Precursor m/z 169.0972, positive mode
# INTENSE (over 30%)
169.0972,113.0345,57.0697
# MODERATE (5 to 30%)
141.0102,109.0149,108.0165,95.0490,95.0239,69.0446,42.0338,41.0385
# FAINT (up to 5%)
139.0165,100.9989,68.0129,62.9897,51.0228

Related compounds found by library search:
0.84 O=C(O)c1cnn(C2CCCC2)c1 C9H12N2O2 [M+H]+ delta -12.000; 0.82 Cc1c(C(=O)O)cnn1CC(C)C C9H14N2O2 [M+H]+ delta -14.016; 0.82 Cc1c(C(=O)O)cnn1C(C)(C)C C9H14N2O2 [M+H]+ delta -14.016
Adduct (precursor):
[M+H]+
Anyone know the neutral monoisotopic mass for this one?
168.0899
What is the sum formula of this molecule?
C8H12N2O2
Fragmentation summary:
113.0345 C4H5N2O2+; 95.0239 C4H3N2O+; 69.0446 C3H5N2+; 57.0697 C4H9+; 41.0385 C3H5+
Informative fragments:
57.0697 = butyl cation
Putative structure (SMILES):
CC(C)Cn1cc(C(=O)O)cn1
Instrument:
Orbitrap ID-X, MSn scans merged into one pseudo-MS2
Energy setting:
merged NCE 20/30/40/60
